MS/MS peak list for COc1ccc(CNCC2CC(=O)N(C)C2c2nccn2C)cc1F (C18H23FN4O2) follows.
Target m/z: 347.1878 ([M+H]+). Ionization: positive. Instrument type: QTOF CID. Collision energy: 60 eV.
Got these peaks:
strong (>30%): 139.056 [C8H8FO+]
medium (5-30%): 77.039 [C6H5+] 96.037 [C6H5F+] 105.034 [C7H5O+] 109.045 [C7H6F+] 121.076 [C7H9N2+]
weak (<5%): 83.061 [C4H7N2+] 91.055 [C7H7+] 124.032
